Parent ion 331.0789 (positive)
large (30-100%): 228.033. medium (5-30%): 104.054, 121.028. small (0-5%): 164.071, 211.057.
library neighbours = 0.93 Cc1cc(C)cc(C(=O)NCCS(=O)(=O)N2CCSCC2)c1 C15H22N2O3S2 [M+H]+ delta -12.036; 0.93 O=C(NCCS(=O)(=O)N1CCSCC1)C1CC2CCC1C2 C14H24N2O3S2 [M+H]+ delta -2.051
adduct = [M+H]+
candidate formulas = C7H15ClF4N4O4 (-0.5 ppm), C13H18N2O4S2 (+2.5 ppm), C12H14F4O6 (-3.1 ppm), C12H14N2O9 (+5.1 ppm), C11H7FN10O2 (-6.4 ppm); 91 CHNOPSFCl formulas within 10 ppm
formula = C13H18N2O4S2
groups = amide; phenol; sulfonamide; thioether; benzene ring
smiles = C(=O)(NCCS(=O)(=O)N1CCSCC1)c1ccccc1O
instrument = Bruker timsTOF Pro 2
collision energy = 20 eV
ccs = 175.3
